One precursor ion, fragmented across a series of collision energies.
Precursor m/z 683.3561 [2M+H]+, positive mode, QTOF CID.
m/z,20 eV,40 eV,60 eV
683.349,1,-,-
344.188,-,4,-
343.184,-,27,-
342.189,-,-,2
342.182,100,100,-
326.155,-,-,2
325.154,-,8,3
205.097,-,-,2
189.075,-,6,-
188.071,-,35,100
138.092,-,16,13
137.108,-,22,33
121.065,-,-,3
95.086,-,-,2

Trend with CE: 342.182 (C19H24N3O3+) dominant early, 188.071 (C11H10NO2+) dominant late.
fragments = 342.182 C19H24N3O3+; 188.071 C11H10NO2+; 138.092 C8H12NO+; 137.108 C8H13N2+
formula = C19H23N3O3
smiles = CC1(C)C(=O)Nc2cc(C(=O)NC3CCC(=O)NC3C3CC3)ccc21
